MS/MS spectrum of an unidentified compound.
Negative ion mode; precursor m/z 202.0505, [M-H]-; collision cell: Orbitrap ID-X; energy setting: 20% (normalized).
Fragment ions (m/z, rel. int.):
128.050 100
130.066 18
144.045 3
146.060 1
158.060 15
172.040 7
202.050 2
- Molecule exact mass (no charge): 203.0582
- Key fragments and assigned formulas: 172.040 C10H6NO2-; 158.060 C10H8NO-; 144.045 C9H6NO-; 130.066 C9H8N-; 128.050 C9H6N-
- Annotate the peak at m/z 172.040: C10H6NO2-
- Precursor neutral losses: CH2O (formaldehyde) to 172.040; CO2 (carbon dioxide) to 158.060
- Assigned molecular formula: C11H9NO3
- Total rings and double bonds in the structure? 8
- Structure, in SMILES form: n1cc(C(=O)O)c(OC)c2ccccc12
